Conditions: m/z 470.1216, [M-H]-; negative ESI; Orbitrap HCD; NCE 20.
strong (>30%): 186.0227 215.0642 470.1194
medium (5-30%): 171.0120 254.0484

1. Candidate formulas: C15H18F5N7O5 (-0.2 ppm), C23H25N3O4S2 (+0.5 ppm), C12H28ClF2N7O4S2 (-2.6 ppm), C21H22N5O6P (-4.0 ppm), C17H27ClF5NO4S (+4.1 ppm); 158 CHNOPSFCl formulas within 5 ppm
2. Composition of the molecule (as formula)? C23H25N3O4S2
3. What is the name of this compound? BI-6C9
4. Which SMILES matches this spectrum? COc1ccc(S(=O)(=O)NCCCC(=O)Nc2ccc(Sc3ccc(N)cc3)cc2)cc1
